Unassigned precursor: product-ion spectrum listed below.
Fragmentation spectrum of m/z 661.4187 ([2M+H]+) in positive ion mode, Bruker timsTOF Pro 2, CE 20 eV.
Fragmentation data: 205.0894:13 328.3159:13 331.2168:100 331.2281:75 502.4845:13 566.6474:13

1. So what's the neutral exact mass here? 330.2056
2. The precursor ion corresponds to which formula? C36H53N8O4+
3. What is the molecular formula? C18H26N4O2
4. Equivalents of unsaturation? 8
5. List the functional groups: lactam, urea, pyridine
6. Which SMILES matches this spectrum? CC1CCCC(NC(=O)NC2CCCN(c3cccnc3)C2=O)C1
